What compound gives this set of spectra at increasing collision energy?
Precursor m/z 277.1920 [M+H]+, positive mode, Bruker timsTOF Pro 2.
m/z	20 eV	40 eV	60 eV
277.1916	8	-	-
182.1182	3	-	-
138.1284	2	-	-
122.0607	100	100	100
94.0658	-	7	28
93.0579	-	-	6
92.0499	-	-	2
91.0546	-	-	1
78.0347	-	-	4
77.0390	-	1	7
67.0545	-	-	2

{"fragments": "122.0607 C7H8NO+, 94.0658 C6H8N+", "formula": "C16H24N2O2", "smiles": "Cc1ccc(C(=O)N2CCC(C3CCCO3)CC2)n1C"}
